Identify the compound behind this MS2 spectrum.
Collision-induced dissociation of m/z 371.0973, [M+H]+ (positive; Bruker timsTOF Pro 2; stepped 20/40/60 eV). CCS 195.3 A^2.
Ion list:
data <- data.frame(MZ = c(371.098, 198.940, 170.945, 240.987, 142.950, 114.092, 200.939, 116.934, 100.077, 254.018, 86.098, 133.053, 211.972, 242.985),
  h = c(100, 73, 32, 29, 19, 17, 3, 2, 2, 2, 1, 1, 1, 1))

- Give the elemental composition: C16H23BrN2O3
- Structure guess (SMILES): CC(C)Oc1cc(Br)cc(C(=O)NCC2CN(C)CCO2)c1
